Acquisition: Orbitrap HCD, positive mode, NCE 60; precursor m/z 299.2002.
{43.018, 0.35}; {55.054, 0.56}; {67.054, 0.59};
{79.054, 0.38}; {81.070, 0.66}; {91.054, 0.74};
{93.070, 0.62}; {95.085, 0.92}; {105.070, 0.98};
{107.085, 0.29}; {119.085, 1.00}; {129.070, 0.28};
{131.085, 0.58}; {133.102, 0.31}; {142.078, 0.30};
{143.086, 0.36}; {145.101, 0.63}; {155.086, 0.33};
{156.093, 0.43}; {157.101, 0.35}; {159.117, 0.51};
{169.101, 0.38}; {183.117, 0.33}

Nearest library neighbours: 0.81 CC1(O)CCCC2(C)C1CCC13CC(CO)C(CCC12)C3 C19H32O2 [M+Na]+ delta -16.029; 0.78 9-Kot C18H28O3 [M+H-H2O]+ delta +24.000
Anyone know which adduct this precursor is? [M+H-H2O]+
Enter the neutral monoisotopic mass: 316.2038
What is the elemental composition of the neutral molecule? C20H28O3
Chemical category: Organooxygen compounds / Alcohols and polyols
Structure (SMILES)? OC1C=C2C(=C)C(C)(CCC(C)=CCCC3(C)OC3C2=O)C1C
Genus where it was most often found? Phoma
